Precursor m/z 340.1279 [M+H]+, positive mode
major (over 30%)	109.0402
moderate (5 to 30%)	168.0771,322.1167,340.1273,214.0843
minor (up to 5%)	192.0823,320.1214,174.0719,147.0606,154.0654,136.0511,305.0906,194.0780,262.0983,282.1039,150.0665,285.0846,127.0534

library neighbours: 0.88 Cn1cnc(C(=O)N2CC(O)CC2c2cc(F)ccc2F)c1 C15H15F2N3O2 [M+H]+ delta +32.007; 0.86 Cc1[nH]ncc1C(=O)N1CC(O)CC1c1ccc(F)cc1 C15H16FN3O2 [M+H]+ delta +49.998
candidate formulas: C14H21F3NO3P (-1.4 ppm), C16H16F3N3O2 (+3.4 ppm), C9H13F4N9O (+8.0 ppm); 62 CHNOPSFCl formulas within 10 ppm
formula: C16H16F3N3O2
smiles: Cc1cc(C(=O)N2CC(O)CC2c2ccccc2C(F)(F)F)[nH]n1
name: 1-(3-methyl-1H-pyrazole-5-carbonyl)-5-[2-(trifluoromethyl)phenyl]pyrrolidin-3-ol
instrument: Bruker timsTOF Pro 2
collision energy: stepped 20/40/60 eV
ccs: 171.2
